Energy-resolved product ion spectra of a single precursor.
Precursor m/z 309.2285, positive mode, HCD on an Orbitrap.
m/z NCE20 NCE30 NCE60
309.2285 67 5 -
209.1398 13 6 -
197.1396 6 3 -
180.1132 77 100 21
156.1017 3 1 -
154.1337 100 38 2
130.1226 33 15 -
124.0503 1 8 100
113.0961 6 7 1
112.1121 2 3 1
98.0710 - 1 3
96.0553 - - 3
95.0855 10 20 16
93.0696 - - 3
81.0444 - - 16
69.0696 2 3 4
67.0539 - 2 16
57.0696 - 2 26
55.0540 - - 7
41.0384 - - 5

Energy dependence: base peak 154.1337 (C8H16N3+) at low CE -> 124.0503 (C5H6N3O+) at high CE.
1. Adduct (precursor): [M+H]+
2. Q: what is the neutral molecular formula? C16H28N4O2
3. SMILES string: CCCCn1ncc(NC(=O)NCC2CCOC(C)C2)c1C
